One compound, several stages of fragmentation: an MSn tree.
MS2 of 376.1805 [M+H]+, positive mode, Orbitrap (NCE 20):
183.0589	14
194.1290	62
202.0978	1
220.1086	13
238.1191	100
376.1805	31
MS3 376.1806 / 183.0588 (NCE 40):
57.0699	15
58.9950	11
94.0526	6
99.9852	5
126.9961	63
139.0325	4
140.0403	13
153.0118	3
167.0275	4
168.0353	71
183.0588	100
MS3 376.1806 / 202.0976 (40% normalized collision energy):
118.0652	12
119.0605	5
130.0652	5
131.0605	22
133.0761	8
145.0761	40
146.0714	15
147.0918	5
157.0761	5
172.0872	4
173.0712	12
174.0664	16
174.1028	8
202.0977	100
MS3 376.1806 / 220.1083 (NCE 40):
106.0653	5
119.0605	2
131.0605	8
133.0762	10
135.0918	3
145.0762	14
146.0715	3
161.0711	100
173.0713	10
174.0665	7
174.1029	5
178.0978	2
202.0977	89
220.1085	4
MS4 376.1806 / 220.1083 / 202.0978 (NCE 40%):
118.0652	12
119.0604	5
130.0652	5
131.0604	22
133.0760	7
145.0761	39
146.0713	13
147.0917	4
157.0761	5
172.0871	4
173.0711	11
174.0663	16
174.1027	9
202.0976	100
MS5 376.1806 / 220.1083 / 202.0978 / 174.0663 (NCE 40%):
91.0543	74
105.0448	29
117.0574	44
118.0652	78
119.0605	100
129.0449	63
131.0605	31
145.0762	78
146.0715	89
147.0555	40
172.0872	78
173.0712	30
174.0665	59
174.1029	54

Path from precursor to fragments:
C18H26N5O2S+, minus C10H15N3O gives C8H11N2OS+
C18H26N5O2S+, minus C7H14N2OS gives C11H12N3O+
C18H26N5O2S+, minus C7H12N2S gives C11H14N3O2+, minus H2O gives C11H12N3O+, minus C2H4 gives C9H8N3O+
Based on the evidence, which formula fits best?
C18H25N5O2S
Structure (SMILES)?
CC(=O)NCC1CCn2ncc(C(=O)Nc3ncc(C(C)(C)C)s3)c2C1
